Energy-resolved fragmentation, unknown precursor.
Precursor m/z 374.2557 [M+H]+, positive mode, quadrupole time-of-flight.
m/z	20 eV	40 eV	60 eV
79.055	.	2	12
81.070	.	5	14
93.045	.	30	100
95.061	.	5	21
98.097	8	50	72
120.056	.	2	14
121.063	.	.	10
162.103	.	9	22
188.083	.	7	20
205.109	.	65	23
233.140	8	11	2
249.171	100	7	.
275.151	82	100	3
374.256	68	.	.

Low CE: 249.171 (C13H21N4O+) most intense. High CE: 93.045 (C5H5N2+) most intense.
What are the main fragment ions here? 275.151 C14H19N4O2+; 249.171 C13H21N4O+; 233.140 C12H17N4O+; 205.109 C10H13N4O+; 188.083 C10H10N3O+; 162.103 C9H12N3+; 121.063 C8H9O+; 120.056 C6H6N3+
Elemental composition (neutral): C20H31N5O2
Annotation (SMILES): CC(=O)N(Cc1cncnc1)C1CCCN(C(=O)NCC2CCCC2)CC1
